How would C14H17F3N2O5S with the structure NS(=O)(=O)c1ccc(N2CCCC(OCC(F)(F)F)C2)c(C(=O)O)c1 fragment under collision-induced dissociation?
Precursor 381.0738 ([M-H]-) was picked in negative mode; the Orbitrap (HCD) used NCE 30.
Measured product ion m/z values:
317.077, 100 "C13H15F2N2O3S-"; 237.070, 83; 99.006, 55 "C2H2F3O-"; 68.995, 24 "CF3-"; 79.000, 3 "C2HF2O-"
